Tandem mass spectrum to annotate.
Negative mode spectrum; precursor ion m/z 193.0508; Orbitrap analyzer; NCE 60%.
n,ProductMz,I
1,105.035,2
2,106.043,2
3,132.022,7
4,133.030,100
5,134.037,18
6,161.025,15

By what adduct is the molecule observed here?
[M-H]-
Observed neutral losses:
CH4O (methanol) to 161.025
Molecular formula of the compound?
C10H10O4
Molecular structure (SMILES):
COC(=O)C=Cc1ccc(O)c(O)c1
Identified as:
Methyl caffeate
